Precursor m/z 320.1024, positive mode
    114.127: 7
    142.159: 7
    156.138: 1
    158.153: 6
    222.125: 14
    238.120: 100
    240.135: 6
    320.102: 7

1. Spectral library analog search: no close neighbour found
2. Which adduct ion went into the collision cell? [M+H]+
3. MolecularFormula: C9H23NO7P2
4. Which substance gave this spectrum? Ibandronic Acid
5. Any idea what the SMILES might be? CCCCCN(C)CCC(O)(P(=O)(O)O)P(=O)(O)O
6. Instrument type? Orbitrap ID-X
7. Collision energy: NCE 20%
